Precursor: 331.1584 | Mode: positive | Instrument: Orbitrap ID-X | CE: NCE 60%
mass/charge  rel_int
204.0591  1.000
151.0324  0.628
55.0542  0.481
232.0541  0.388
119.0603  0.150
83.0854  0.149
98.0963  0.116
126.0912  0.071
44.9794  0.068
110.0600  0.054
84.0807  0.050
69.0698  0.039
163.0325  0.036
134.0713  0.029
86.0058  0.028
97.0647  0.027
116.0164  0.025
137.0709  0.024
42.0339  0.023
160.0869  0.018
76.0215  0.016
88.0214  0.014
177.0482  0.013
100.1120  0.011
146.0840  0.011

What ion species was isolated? [M+H]+. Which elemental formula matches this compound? C17H22N4OS. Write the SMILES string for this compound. C1CC(C)CCN1C(=O)c1sc(Nc2cc(C)ccn2)nc1C. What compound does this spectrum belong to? 4-METHYL-N-[4-METHYL-5-(4-METHYLPIPERIDINE-1-CARBONYL)-1,3-THIAZOL-2-YL]PYRIDIN-2-AMINE.
